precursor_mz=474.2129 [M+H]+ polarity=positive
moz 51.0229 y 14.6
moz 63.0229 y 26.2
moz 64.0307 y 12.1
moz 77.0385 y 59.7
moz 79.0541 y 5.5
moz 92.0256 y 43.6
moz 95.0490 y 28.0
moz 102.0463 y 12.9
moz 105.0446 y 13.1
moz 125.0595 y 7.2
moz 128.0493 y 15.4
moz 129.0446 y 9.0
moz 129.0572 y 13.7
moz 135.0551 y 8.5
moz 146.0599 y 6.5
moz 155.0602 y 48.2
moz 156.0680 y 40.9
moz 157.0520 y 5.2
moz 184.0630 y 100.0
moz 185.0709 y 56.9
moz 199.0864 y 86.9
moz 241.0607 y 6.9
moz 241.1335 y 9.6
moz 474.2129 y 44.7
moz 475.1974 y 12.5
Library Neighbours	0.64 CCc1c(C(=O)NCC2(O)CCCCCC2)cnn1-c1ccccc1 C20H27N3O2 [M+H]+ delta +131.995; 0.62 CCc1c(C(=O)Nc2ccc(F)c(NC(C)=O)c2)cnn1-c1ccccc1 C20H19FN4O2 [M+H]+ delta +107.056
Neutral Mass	473.2063
Formula	C26H27N5O4
Precursor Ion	C26H28N5O4+
Smiles	COc1ccc(-n2nc(C(N)=O)c3c2C(=O)N(c2ccc(N4C(=O)CCCC4C)cc2)CC3)cc1
Instrument	Orbitrap ID-X, MSn scans merged into one pseudo-MS2
Collision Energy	NCE 20/40/60 merged
